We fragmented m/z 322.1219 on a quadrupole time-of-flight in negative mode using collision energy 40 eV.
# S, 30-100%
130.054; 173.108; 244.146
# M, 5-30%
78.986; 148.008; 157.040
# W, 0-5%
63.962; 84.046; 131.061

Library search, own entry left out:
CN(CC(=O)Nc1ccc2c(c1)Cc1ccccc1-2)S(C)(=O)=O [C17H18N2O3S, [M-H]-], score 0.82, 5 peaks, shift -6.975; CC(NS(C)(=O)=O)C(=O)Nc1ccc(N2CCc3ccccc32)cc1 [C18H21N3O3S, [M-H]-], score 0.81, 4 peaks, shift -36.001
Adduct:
[M-H]-
Formula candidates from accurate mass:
C13H23F2N3S2 (-3.0 ppm), C15H21N3O3S (-3.7 ppm), C11H22F4NO3P (+5.7 ppm), C12H22FN3O4S (-7.2 ppm), C10H16F3N7O2 (-8.0 ppm); 43 CHNOPSFCl formulas within 10 ppm
So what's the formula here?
C15H21N3O3S
Q: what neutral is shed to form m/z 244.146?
CH2O2S
Rings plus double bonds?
7
Identify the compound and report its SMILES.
CCCn1ccc2ccc(NC(=O)CN(C)S(C)(=O)=O)cc21
Give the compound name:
2-(N-methylmethanesulfonamido)-N-(1-propyl-1H-indol-6-yl)acetamide
